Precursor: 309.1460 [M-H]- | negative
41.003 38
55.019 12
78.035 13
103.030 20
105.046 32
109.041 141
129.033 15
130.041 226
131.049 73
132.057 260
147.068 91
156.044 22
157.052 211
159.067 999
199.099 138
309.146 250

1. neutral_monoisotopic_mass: 310.1542
2. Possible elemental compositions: C15H28ClFOS (-0.2 ppm), C16H26N2S2 (-1.5 ppm), C16H18N6O (-3.0 ppm); 17 CHNOPSFCl formulas within 5 ppm
3. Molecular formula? C16H18N6O
4. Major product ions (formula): 199.099 C11H11N4-; 159.067 C8H7N4-; 157.052 C8H5N4-; 147.068 C7H7N4-; 132.057 C7H6N3-; 131.049 C7H5N3-; 130.041 C7H4N3-; 109.041 C5H5N2O-
5. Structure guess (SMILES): Cc1ccc(=O)n(CC2CN(c3ncnc4cc(C)[nH]c34)C2)n1
6. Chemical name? 6-methyl-2-[(1-{6-methyl-5H-pyrrolo[3,2-d]pyrimidin-4-yl}azetidin-3-yl)methyl]-2,3-dihydropyridazin-3-one
7. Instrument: Orbitrap ID-X, MSn scans merged into one pseudo-MS2
8. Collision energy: NCE 20/40/45/60 merged
